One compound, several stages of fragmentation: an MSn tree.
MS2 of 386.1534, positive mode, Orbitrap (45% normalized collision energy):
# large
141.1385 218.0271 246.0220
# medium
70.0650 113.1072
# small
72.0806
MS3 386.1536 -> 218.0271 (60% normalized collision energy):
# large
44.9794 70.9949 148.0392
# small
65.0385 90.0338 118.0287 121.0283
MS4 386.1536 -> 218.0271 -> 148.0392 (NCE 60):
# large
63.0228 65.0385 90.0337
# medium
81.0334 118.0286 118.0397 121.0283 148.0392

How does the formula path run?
C20H24N3O3S+ -(C9H16N2O)-> C11H8NO2S+
Which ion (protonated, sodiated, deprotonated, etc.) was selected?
[M+H]+
What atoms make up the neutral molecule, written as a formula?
C20H23N3O3S
Molecular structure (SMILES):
O=C(Cc1csc(-c2ccc3c(c2)OCO3)n1)N1CCC(N2CCCC2)C1
